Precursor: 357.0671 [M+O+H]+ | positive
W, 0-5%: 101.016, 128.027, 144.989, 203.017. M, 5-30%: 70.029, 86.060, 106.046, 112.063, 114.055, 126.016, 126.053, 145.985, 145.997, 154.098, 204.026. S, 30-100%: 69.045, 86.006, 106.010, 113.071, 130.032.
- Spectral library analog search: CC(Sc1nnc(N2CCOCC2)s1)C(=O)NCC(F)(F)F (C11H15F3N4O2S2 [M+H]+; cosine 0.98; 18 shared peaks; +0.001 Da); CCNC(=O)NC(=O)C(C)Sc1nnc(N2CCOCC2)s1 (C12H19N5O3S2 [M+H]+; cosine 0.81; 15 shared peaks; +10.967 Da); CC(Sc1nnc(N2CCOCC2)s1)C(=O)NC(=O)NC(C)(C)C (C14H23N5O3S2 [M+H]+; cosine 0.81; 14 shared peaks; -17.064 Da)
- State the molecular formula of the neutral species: C13H16N4O3S2
- What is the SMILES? CN(CC(=O)NC1CCS(=O)(=O)C1)c1ncnc2sccc12
- Which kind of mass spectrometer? Bruker timsTOF Pro 2
- Which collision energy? 60 eV
- CCS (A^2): 177.2
